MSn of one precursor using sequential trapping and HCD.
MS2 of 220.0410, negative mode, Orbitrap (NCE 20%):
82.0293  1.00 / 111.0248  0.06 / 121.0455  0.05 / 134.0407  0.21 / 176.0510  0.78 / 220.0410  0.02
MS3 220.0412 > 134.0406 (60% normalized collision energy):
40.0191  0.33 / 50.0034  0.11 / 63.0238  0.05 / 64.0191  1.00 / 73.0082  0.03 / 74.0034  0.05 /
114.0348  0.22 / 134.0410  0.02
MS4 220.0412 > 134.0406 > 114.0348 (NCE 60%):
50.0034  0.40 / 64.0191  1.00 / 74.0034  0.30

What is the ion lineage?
C11H7FNO3- -(C3H2O3)-> C8H5FN- -(FH)-> C8H4N-
Adduct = [M-H]-
Formula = C11H8FNO3
Smiles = Cc1onc(-c2ccc(F)cc2)c1C(=O)O
